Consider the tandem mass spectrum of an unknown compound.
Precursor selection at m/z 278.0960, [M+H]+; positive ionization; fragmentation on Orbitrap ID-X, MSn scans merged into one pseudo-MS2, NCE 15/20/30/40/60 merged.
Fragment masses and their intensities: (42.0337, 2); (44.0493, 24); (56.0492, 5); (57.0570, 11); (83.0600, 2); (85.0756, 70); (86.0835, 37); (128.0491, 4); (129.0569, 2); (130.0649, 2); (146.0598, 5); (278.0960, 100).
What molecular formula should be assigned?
C13H15N3O2S
Which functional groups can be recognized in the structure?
secondary amine; sulfonamide; benzene ring; pyridine; piperazine
Q: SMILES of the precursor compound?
O=S(=O)(c1cccc2ncccc12)N1CCNCC1
